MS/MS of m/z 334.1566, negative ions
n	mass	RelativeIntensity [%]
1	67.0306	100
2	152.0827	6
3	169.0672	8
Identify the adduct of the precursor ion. [M-H]-
Monoisotopic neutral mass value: 335.1634
Which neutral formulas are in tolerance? C20H21N3O2 (+1.5 ppm), C10H19F2N9O2 (+2.7 ppm), C15H21F4N3O (+5.4 ppm), C14H26ClN3O4 (+8.0 ppm), C15H19F2N7 (-9.3 ppm); 36 CHNOPSFCl formulas within 10 ppm
What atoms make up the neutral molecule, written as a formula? C20H21N3O2
Proposed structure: O=C(CCCn1ccnc1)NCc1ccc(-c2ccc(O)cc2)cc1
Which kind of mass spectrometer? Bruker timsTOF Pro 2
Collision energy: 40 eV
Collision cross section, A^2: 200.7
